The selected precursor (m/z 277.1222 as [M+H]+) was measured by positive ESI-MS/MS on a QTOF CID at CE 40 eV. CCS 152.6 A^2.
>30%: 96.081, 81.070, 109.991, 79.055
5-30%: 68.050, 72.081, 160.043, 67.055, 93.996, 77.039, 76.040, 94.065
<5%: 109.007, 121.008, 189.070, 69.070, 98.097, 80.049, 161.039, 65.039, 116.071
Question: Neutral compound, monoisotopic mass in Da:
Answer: 276.1144
Question: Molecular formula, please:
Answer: C11H20N2O4S
Question: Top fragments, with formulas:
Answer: 109.991 CH4NO3S+, 96.081 C6H10N+, 81.070 C6H9+
Question: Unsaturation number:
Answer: 3
Question: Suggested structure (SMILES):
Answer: CC(C)N(CC(=O)O)S(=O)(=O)N1CC2CCC1C2
